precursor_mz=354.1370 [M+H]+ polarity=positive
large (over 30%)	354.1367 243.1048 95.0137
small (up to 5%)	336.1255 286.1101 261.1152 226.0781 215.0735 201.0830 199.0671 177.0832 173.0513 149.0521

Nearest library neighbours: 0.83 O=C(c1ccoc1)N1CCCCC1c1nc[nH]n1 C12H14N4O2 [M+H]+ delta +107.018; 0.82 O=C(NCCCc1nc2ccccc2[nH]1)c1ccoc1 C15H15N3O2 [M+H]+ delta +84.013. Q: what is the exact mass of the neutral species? 353.1288. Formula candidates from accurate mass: C15H25F2NO2S2 (+0.7 ppm), C18H16FN5O2 (+2.6 ppm), C18H24FNOS2 (+3.9 ppm), C19H25Cl2NO (-4.5 ppm); 70 CHNOPSFCl formulas within 10 ppm. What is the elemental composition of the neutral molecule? C18H16FN5O2. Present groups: amide; nitrile; benzene ring; furan; pyrazole; aryl fluoride. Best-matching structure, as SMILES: N#Cc1c(CCCNC(=O)c2ccoc2)nn(-c2ccc(F)cc2)c1N. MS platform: Bruker timsTOF Pro 2. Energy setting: 20/40/60 eV combined. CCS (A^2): 185.8.
